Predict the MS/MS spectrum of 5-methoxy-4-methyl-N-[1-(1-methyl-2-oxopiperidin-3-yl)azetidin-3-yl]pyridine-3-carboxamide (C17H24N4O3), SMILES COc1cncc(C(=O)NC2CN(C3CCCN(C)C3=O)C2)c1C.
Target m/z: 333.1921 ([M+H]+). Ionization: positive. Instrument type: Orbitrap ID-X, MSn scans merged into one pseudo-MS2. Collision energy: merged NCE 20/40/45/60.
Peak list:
strong (over 30%) at m/z 333.1915 [C17H25N4O3+], 84.0805 [C5H10N+].
medium (5 to 30%) at m/z 82.0648 [C5H8N+], 167.1178 [C9H15N2O+], 141.1020 [C7H13N2O+], 70.0648 [C4H8N+], 139.1229 [C8H15N2+], 185.1283, 150.0547 [C8H8NO2+], 155.1177 [C8H15N2O+], 163.0614, 129.1019 [C6H13N2O+], 140.0705, 113.1070 [C6H13N2+], 125.1070 [C7H13N2+], 108.0805 [C7H10N+], 96.0805 [C6H10N+].
weak (up to 5%) at m/z 107.0364 [C6H5NO+], 92.0492 [C6H6N+], 122.0598 [C7H8NO+].
